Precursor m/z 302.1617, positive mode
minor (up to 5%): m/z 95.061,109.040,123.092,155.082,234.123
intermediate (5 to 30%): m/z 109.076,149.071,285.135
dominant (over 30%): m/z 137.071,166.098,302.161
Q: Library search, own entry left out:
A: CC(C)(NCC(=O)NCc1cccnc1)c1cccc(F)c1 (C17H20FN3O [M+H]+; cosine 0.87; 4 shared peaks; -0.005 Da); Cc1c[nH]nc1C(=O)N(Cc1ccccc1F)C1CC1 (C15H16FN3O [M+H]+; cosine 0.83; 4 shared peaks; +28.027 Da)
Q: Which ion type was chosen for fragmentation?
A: [M+H]+
Q: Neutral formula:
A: C15H19N5O2
Q: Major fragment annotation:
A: 285.135 C15H17N4O2+; 166.098 C8H12N3O+; 149.071 C8H9N2O+; 137.071 C7H9N2O+; 109.076 C6H9N2+
Q: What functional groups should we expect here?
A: amide, imidazole, pyrazole
Q: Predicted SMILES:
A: Cn1nc(C(=O)NC2(c3ncc[nH]3)CCOC2)cc1C1CC1
Q: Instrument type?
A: Bruker timsTOF Pro 2
Q: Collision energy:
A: 20 eV
Q: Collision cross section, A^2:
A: 178.4
